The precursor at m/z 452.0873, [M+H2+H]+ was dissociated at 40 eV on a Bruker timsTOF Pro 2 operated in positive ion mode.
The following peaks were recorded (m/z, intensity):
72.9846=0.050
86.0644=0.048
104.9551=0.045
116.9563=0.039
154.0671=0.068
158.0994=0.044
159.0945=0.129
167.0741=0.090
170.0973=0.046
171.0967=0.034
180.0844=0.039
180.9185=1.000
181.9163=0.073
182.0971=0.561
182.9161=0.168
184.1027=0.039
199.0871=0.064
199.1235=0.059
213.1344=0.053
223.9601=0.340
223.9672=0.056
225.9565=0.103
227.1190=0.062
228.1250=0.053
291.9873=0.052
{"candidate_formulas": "C20H20ClN3O3S2 (+2.0 ppm), C17H16Cl2F3N5O2 (+2.4 ppm), C13H22F2N3O6PS2 (-2.7 ppm), C9H20Cl2F3N7O4S (+3.8 ppm), C18H11ClF3N7O2 (+6.4 ppm); 349 CHNOPSFCl formulas within 10 ppm", "formula": "C20H20ClN3O3S2", "precursor_ion": "C20H23ClN3O3S2+", "groups": "amide; sulfonamide; benzene ring; indole; thiophene; aryl chloride", "smiles": "CN(CC(=O)N1CC=C(c2c[nH]c3ccccc23)CC1)S(=O)(=O)c1ccc(Cl)s1"}
